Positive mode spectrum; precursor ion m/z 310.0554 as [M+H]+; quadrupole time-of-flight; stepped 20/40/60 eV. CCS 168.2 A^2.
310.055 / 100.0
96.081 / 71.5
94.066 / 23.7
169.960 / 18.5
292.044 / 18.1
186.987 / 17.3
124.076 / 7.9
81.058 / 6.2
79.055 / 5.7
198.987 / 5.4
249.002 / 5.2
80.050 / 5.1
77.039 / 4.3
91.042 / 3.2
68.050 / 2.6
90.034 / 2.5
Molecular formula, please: C13H16BrN3O. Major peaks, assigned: 169.960 C6H5BrN+; 96.081 C6H10N+; 94.066 C6H8N+. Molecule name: rac-(1R,5R)-N-[(3-bromopyridin-2-yl)methyl]-3-azabicyclo[3.2.0]heptane-1-carboxamide. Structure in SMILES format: O=C(NCc1ncccc1Br)C12CCC1CNC2.
